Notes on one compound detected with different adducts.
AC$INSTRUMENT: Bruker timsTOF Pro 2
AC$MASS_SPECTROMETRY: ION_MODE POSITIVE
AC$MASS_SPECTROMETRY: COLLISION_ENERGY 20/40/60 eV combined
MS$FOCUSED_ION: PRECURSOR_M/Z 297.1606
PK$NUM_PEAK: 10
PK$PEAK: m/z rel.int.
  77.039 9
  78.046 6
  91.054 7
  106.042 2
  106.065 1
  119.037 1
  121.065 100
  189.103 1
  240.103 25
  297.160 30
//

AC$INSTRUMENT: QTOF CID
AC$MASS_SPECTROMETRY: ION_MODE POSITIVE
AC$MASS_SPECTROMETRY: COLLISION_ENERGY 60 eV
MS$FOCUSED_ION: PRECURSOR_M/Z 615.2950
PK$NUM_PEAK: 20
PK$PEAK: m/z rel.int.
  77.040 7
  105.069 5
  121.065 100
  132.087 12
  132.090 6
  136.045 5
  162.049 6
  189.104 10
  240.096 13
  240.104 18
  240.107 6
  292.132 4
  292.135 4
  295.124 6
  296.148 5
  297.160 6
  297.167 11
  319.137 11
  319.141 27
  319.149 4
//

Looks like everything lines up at 296.1533 from 297.1606 as [M+H]+, 296.1529 from 615.2950 as [2M+Na]+ neutral.
Formula: C18H20N2O2
Fragments: from the [M+H]+ precursor, 240.103 C15H14NO2+; 121.065 C8H9O+; 91.054 C7H7+; 78.046 C6H6+; 77.039 C6H5+
Smiles: C=CCNC(=O)c1ccc(NCc2ccc(OC)cc2)cc1
